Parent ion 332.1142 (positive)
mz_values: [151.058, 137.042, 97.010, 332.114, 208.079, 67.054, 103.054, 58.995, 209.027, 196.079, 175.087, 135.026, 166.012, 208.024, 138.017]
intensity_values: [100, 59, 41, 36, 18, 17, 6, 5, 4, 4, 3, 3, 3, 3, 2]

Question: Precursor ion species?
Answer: [M+H-H2O]+
Question: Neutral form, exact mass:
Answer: 349.1170
Question: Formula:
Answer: C18H23NO2S2
Question: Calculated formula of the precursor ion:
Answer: C18H22NOS2+
Question: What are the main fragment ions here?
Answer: 208.079 C11H14NOS+, 151.058 C9H11S+, 137.042 C8H9S+, 97.010 C5H5S+, 67.054 C5H7+
Question: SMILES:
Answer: CC(O)(CNC(=O)C1(c2cccs2)CCCC1)Cc1ccsc1
Question: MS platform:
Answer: Orbitrap ID-X
Question: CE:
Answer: NCE 20/30/60 merged
